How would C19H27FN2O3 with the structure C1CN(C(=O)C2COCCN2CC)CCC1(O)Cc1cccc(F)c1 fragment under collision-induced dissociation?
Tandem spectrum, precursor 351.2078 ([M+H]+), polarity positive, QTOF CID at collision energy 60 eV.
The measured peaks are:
- SHORT (below 5%): 85.053 / 86.061
- MEDIUM (5-30%): 86.097
- TALL (above 30% of base peak): 84.081 / 114.092
